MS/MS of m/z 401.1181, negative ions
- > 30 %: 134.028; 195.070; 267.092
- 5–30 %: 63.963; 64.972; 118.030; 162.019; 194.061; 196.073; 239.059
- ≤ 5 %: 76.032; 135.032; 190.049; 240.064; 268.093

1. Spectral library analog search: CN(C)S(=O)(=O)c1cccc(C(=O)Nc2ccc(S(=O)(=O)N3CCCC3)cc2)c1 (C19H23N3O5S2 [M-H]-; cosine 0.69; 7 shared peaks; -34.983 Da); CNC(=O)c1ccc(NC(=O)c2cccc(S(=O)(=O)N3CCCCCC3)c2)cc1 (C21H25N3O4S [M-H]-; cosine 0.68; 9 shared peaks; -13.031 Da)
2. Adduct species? [M-H]-
3. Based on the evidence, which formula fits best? C20H22N2O5S
4. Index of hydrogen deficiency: 11
5. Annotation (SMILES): CCOC(=O)c1ccc(NC(=O)c2cccc(S(=O)(=O)N3CCCC3)c2)cc1
6. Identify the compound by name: ethyl 4-[3-(pyrrolidine-1-sulfonyl)benzamido]benzoate
7. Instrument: Bruker timsTOF Pro 2
8. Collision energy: 60 eV
9. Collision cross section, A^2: 203.3
